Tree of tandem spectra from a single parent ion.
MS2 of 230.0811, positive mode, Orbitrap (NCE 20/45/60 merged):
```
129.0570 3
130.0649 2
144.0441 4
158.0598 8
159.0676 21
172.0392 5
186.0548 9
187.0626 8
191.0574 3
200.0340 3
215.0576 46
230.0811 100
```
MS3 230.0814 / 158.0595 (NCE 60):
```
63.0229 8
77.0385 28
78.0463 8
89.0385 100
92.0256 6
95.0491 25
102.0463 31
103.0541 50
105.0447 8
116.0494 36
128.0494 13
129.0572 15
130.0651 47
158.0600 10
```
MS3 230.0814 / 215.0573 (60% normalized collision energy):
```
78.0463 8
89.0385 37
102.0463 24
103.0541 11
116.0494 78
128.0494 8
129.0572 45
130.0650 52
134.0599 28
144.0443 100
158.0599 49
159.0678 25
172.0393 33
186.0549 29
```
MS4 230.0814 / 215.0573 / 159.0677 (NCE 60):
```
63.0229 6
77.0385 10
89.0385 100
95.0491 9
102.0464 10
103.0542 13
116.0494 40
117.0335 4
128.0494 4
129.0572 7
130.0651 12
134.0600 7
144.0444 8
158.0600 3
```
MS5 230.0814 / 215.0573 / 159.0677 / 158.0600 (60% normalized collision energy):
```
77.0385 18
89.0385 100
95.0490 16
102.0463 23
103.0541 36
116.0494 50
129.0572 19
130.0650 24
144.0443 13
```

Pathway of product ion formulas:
C13H12NO3+, minus C3H4O2 gives C10H8NO+
C13H12NO3+, minus CH3 gives C12H9NO3+, minus C2O2 gives C10H9NO+, minus H gives C10H8NO+
1. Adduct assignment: [M+H]+
2. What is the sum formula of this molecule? C13H11NO3
3. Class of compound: Quinolines and derivatives
4. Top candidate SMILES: COc1ccc2c(OC)c3ccoc3nc2c1
5. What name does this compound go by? Evolitrine
6. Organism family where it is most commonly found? Rutaceae
